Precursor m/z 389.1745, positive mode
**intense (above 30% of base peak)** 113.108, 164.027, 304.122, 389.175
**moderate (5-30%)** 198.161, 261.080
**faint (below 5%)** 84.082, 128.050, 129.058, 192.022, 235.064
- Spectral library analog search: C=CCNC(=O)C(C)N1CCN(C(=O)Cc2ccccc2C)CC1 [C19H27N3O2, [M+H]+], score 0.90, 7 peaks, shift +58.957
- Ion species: [M+H]+
- Elemental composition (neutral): C20H25ClN4O2
- Major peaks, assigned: 304.122 C16H19ClN3O+, 261.080 C14H14ClN2O+, 235.064 C12H12ClN2O+, 198.161 C10H20N3O+, 192.022 C10H7ClNO+, 164.027 C9H7ClN+, 128.050 C9H6N+, 113.108 C6H13N2+
- Rings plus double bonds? 10
- SMILES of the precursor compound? CC(C(=O)NC1CC1)N1CCN(C(=O)Cc2c[nH]c3ccc(Cl)cc23)CC1
- Compound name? 2-{4-[2-(5-chloro-1H-indol-3-yl)acetyl]piperazin-1-yl}-N-cyclopropylpropanamide
- MS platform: Bruker timsTOF Pro 2
- Energy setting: stepped 20/40/60 eV
- Collision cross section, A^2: 190.8
